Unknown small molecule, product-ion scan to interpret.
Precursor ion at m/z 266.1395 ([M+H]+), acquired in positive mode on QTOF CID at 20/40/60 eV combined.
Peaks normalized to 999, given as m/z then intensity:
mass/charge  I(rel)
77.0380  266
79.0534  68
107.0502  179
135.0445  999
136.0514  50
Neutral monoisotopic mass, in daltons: 265.1314
What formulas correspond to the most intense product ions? 135.0445 C8H7O2+; 107.0502 C7H7O+; 77.0380 C6H5+
What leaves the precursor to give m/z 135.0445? C6H13NO2
Which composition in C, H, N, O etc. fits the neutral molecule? C14H19NO4
Total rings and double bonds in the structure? 6
Output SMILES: Cc1ccc(C(=O)OCC(=O)NC(C)(C)C)c(O)c1
